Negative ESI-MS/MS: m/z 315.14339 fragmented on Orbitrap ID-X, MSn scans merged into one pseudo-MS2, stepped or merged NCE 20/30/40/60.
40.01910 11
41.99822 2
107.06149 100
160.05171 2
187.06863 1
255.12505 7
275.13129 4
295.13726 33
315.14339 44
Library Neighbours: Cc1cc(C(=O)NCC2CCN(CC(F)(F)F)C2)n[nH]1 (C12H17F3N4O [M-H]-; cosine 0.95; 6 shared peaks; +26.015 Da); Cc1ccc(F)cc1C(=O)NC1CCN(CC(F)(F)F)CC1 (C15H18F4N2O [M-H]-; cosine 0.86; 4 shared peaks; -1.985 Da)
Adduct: [M-H]-
Formula: C14H19F3N4O
Groups: amide; tertiary amine; piperidine; pyrimidine; trifluoromethyl
Smiles: Cc1ncc(C(=O)NC2CCCN(CC(F)(F)F)C2)c(C)n1
